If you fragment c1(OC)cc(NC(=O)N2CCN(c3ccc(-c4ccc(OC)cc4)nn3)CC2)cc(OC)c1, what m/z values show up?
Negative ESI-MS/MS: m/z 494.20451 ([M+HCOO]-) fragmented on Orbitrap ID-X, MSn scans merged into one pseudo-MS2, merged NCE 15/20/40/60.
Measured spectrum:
m/z 448.19826(17) = C24H26N5O4-; 269.14033(100) = C15H17N4O-; 254.11699(12); 200.08264(24) = C11H10N3O-; 198.06700(53) = C11H8N3O-; 185.05911(16) = C10H7N3O-; 152.07155(24) = C8H10NO2-; 117.03469(22) = C8H5O-
